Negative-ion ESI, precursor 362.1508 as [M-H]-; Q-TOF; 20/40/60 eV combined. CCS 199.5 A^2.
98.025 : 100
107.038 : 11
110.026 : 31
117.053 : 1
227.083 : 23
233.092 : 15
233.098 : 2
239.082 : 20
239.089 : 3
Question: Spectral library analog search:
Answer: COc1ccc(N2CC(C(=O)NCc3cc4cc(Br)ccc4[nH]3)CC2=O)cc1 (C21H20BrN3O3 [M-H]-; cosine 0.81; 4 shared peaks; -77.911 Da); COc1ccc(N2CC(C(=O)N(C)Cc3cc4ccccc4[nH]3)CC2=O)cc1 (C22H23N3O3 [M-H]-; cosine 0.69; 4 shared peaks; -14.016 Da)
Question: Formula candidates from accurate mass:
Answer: C21H21N3O3 (-0.6 ppm), C12H27ClFN3O6 (+2.3 ppm), C18H22FN3O4 (-3.7 ppm), C17H17N9O (+6.8 ppm); 67 CHNOPSFCl formulas within 10 ppm
Question: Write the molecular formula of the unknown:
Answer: C21H21N3O3
Question: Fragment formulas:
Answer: 227.083 C13H11N2O2-, 110.026 C5H4NO2-, 107.038 C6H5NO-, 98.025 C4H4NO2-
Question: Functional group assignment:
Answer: amide; lactam; methoxy; benzene ring; indole
Question: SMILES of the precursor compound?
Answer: COc1ccccc1N1CC(C(=O)NCc2cc3ccccc3[nH]2)CC1=O
